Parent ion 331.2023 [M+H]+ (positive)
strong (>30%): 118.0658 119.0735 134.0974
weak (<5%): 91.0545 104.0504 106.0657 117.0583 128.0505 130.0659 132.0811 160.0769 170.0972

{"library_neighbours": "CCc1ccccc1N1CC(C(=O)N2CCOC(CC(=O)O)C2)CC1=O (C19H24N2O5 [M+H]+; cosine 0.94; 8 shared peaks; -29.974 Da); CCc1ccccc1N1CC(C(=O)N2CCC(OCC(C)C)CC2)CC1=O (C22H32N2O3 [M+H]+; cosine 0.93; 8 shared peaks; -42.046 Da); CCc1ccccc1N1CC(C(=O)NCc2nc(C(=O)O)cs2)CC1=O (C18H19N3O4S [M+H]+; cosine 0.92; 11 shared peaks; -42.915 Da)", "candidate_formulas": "C19H26N2O3 (+2.1 ppm), C14H26F4N2O2 (+6.0 ppm), C19H26F4 (-6.2 ppm), C12H23FN8O2 (+6.7 ppm), C19H29ClF2 (+7.4 ppm); 25 CHNOPSFCl formulas within 10 ppm", "formula": "C19H26N2O3", "precursor_ion": "C19H27N2O3+", "diagnostic_ions": "91.0545 = benzyl/tropylium", "groups": "amide, lactam, benzene ring", "smiles": "C1C(=O)N(c2ccccc2CC)CC1C(=O)NC(C)C1CCCO1", "instrument": "Bruker timsTOF Pro 2", "collision_energy": "60 eV", "ccs": "182.8"}
